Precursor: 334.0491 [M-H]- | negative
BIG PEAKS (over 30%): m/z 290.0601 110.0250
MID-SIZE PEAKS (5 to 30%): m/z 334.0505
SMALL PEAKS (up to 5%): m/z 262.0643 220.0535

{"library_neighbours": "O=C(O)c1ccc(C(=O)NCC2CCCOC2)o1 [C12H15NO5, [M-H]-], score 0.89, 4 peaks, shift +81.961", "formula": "C16H14ClNO5", "precursor_ion": "C16H13ClNO5-", "fragments": "290.0601 C15H13ClNO3-; 110.0250 C5H4NO2-", "neutral_losses": "CO2 (carbon dioxide) to 290.0601", "groups": "carboxylic acid, amide, benzene ring, furan, aryl chloride", "smiles": "O=C(O)c1coc(C(=O)NC2CCOC2c2ccc(Cl)cc2)c1", "instrument": "Bruker timsTOF Pro 2", "collision_energy": "20 eV", "ccs": "191.5"}
